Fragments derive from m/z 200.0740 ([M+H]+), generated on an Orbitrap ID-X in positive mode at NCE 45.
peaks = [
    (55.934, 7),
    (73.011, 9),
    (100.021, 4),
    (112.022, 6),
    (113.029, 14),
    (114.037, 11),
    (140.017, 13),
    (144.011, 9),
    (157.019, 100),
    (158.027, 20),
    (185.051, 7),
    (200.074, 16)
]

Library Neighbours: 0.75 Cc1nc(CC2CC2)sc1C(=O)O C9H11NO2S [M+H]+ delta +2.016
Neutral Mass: 199.0667
Candidate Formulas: C9H13NO2S (+0.1 ppm), C7H7F2N5 (-1.1 ppm), C4H14ClN5S (+4.4 ppm)
Formula: C9H13NO2S
Fragments: 158.027 C6H8NO2S+; 157.019 C6H7NO2S+; 140.017 C6H6NOS+; 114.037 C5H8NS+; 113.029 C5H7NS+
Neutral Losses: C3H6 (propene) to 158.027
Groups: carboxylic acid; thiazole
Name: 4-methyl-2-(2-methylpropyl)-1,3-thiazole-5-carboxylic acid
Smiles: Cc1nc(CC(C)C)sc1C(=O)O
